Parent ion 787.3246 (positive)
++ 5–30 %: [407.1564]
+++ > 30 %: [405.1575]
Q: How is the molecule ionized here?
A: [2M+Na]+
Q: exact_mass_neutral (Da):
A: 382.1675
Q: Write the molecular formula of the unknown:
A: C17H26N4O4S
Q: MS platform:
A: Bruker timsTOF Pro 2
Q: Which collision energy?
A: 40 eV
Q: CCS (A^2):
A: 252.8
